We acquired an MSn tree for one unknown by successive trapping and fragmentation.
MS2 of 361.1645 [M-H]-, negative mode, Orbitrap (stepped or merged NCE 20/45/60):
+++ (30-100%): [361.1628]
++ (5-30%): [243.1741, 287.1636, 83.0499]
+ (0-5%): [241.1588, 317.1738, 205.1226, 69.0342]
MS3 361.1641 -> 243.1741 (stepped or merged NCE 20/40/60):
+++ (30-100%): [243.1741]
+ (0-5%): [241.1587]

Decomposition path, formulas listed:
C20H25O6- -(C3H2O5)-> C17H23O-
- Formula: C20H26O6
- Is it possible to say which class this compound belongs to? Lipids and lipid-like molecules > Prenol lipids > Terpene lactones
- Any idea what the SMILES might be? CC1CCC23COC(=O)C2=CC(O)CC3C1(C)CCC1=CC(O)OC1=O
